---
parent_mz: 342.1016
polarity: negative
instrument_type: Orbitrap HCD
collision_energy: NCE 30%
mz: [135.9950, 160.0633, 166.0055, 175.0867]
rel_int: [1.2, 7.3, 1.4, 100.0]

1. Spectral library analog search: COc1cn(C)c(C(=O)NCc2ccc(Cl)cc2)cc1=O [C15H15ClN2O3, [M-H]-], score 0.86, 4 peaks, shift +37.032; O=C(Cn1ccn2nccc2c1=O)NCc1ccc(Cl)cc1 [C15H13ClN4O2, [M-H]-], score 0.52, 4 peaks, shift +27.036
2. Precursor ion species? [M-H]-
3. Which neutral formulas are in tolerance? C18H18ClN3O2 (+0.4 ppm), C16H14FN5O3 (+2.4 ppm), C16H22FNO2S2 (+3.7 ppm); 34 CHNOPSFCl formulas within 5 ppm
4. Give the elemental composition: C18H18ClN3O2
5. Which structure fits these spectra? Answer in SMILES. CN1C(=O)CCc2cc(NC(=O)NCc3ccc(Cl)cc3)ccc21
